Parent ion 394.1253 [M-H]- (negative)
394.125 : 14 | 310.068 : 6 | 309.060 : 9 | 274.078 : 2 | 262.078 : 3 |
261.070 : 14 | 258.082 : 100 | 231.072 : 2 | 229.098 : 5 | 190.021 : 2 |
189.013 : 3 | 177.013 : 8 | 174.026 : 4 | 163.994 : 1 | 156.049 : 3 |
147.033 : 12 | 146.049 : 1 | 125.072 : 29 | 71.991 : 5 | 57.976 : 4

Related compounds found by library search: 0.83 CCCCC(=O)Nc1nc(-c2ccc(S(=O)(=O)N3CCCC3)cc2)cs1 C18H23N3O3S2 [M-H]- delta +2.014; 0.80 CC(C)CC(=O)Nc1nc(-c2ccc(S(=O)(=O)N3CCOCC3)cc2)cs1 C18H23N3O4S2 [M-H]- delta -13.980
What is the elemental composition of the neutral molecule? C18H25N3O3S2
Best-matching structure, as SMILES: CCC(C)C(=O)Nc1nc(-c2ccc(S(=O)(=O)N(CC)CC)cc2)cs1
Common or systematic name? FASN-IN-1
Which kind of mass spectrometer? Orbitrap ID-X
Energy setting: NCE 45%
